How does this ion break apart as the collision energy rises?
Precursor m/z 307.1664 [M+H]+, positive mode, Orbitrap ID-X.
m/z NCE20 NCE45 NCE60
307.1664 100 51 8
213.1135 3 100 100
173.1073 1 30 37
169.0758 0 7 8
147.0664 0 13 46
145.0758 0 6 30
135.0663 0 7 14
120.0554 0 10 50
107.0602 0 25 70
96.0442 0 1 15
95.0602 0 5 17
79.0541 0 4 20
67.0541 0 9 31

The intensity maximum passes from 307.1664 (C17H19N6+) at low energy to 213.1135 (C12H13N4+) at high energy.
{"formula": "C17H18N6", "smiles": "C1CN(c2ccc3nccn3n2)C2CN(c3ccccn3)CC12", "name": "2-(1-{imidazo[1,2-b]pyridazin-6-yl}-octahydropyrrolo[3,4-b]pyrrol-5-yl)pyridine"}
